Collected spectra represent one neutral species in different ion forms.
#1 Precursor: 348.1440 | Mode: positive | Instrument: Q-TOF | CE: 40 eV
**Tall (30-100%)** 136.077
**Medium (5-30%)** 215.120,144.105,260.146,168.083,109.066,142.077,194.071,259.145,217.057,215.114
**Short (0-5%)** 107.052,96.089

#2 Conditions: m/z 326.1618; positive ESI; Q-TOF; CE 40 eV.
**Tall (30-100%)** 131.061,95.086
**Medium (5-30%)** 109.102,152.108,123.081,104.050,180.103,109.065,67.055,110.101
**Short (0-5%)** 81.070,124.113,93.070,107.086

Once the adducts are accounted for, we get 325.1548 from 348.1440 as [M+Na]+, 325.1545 from 326.1618 as [M+H]+.
1. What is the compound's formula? C17H19N5O2
2. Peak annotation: from the [M+Na]+ precursor, 217.057 C7H8N5NaO2+; 136.077 C8H10NO+; 109.066 C7H9O+
3. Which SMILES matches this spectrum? O=C1CC2(CCCCC2)C(=O)N1Cc1nnnn1-c1ccccc1
